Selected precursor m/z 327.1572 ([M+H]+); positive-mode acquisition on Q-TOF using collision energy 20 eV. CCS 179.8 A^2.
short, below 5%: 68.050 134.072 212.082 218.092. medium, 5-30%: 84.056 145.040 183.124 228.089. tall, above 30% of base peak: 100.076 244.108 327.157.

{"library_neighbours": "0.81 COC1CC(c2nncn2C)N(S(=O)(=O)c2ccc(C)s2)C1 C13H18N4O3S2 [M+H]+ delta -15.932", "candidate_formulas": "C10H24Cl2N8 (-0.5 ppm), C16H18N6O2 (+2.5 ppm), C18H24F2OS (-5.1 ppm); 49 CHNOPSFCl formulas within 10 ppm", "formula": "C16H18N6O2", "fragments": "244.108 C13H14N3O2+, 183.124 C8H15N4O+, 145.040 C8H5N2O+, 100.076 C5H10NO+, 84.056 C3H6N3+", "groups": "amide, methoxy, benzene ring, pyrrolidine, pyrazole", "smiles": "COC1CC(c2nncn2C)N(C(=O)c2n[nH]c3ccccc23)C1"}
